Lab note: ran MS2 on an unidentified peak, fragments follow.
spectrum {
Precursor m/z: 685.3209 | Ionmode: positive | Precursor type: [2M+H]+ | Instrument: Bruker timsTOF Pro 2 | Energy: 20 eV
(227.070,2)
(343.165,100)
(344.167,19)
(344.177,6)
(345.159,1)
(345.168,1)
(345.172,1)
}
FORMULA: C19H22N2O4
SMILES: COc1ccc(-c2ccc(CCC(=O)N3CCC(C(N)=O)C3)o2)cc1
NAME: 1-{3-[5-(4-methoxyphenyl)furan-2-yl]propanoyl}pyrrolidine-3-carboxamide
